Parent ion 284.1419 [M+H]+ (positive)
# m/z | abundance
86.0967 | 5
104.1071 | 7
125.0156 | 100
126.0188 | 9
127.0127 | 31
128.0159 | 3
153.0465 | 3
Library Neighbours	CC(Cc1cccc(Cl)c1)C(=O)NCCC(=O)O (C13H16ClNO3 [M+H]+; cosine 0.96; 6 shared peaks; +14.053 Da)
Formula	C15H22ClNO2
Smiles	CC(Cc1cccc(Cl)c1)C(=O)NCC(C)(C)CO
Instrument	Bruker timsTOF Pro 2
Collision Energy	40 eV
Ccs	162.8
